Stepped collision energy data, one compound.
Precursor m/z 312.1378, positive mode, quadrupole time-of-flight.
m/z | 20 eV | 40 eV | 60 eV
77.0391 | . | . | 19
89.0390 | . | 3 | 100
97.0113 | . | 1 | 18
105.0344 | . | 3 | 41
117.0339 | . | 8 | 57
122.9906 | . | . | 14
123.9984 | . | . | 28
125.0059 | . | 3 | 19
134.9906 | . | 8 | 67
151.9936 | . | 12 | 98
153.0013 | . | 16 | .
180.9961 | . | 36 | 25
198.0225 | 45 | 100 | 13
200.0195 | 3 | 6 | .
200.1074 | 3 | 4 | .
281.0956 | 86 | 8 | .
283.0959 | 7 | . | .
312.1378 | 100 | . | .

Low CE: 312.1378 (C14H22N3O3S+) most intense. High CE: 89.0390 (C7H5+) most intense.
1. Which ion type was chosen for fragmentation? [M+H]+
2. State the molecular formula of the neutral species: C14H21N3O3S
3. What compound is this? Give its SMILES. CNC1CCCN(C(=O)c2ccc(C)c(S(N)(=O)=O)c2)C1
